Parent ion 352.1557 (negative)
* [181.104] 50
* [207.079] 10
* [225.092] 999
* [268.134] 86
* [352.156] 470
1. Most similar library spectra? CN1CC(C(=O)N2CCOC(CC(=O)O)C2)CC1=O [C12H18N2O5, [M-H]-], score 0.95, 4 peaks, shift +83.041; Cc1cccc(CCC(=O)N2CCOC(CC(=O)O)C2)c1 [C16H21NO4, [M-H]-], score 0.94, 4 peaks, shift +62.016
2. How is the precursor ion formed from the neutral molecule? [M-H]-
3. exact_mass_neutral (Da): 353.1627
4. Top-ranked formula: C21H23NO4
5. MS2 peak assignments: 268.134 C17H18NO2-; 181.104 C14H13-
6. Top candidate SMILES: O=C(O)CC1CN(C(=O)c2ccccc2CCc2ccccc2)CCO1
7. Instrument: Bruker timsTOF Pro 2
8. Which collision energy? 20 eV
9. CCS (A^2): 195.6
